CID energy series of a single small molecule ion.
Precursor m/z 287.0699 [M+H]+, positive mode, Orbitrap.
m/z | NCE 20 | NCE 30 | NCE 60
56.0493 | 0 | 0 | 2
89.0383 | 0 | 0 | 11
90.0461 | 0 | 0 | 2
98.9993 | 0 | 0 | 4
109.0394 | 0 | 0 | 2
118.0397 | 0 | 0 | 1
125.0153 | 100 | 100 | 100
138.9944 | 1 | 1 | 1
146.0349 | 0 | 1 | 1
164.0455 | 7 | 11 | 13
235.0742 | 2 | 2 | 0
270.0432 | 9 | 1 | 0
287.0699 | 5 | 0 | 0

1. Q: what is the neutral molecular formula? C14H11ClN4O
2. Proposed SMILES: O=C(NCc1cccc(Cl)c1)c1cc2ncccn2n1
